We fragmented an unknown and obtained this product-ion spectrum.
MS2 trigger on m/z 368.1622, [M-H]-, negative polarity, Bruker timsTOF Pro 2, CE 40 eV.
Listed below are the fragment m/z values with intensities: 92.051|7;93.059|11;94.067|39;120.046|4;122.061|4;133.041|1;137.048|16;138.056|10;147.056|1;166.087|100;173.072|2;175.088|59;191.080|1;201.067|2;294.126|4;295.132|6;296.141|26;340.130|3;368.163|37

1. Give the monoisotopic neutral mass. 369.1689
2. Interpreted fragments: 175.088 C10H11N2O-, 166.087 C9H12NO2-, 94.067 C6H8N-
3. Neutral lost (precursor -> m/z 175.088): C10H11NO3
4. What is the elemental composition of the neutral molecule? C20H23N3O4
5. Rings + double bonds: 11
6. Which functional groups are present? ester, amide, lactam, benzene ring
7. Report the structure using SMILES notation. CCOC(=O)c1c(C)[nH]c(C(=O)Nc2ccc(N3CCCC3=O)cc2)c1C
8. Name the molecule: ethyl 2,4-dimethyl-5-{[4-(2-oxopyrrolidin-1-yl)phenyl]carbamoyl}-1H-pyrrole-3-carboxylate
